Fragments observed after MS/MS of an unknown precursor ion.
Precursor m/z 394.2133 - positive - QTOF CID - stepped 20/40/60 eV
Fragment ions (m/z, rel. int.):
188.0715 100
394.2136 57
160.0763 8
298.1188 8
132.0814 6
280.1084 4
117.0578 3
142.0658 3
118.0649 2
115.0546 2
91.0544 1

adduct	[M+H]+
formula	C23H27N3O3
smiles	n1cccc(OCC2CCCCC2)c1NC(=O)c1ccc2c(c1)CCC(=O)N2C
